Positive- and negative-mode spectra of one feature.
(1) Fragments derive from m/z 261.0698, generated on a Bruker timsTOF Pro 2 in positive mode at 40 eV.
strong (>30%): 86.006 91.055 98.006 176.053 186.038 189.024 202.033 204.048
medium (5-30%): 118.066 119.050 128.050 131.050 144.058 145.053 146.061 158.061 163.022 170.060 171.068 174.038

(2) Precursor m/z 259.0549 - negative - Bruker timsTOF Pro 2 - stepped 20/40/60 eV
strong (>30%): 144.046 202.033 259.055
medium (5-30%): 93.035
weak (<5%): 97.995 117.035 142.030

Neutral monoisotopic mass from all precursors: 260.0625 from 261.0698 as [M+H]+; 260.0622 from 259.0549 as [M-H]-.
FORMULA	C13H12N2O2S
FRAGMENTS	from the [M-H]- precursor, 202.033 C11H8NOS-; 117.035 C8H5O-; 97.995 C3H2N2S-; 93.035 C6H5O-
SMILES	CNC(=O)c1cnc(C=Cc2ccc(O)cc2)s1
